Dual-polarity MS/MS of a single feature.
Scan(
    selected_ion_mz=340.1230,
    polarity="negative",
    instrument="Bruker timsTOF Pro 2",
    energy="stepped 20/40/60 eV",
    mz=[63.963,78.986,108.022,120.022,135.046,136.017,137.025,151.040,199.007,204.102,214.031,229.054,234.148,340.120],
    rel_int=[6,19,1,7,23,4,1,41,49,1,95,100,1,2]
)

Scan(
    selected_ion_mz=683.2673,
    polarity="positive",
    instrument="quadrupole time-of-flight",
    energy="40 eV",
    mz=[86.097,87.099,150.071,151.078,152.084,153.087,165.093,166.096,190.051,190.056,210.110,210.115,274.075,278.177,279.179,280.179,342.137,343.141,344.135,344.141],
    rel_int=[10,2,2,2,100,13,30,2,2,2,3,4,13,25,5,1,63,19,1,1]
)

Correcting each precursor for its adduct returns 341.1303 from 340.1230 as [M-H]-; 341.1300 from 683.2673 as [2M+H]+.
Q: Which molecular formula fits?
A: C16H23NO5S
Q: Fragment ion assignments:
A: from the [M-H]- precursor, 229.054 C10H13O4S-, 199.007 C8H7O4S-, 135.046 C8H7O2-, 78.986 CH3O2S-, 63.963 O2S-
Q: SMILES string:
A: COc1cc(C)c(S(=O)(=O)CC(=O)NC2CCCC2)cc1OC
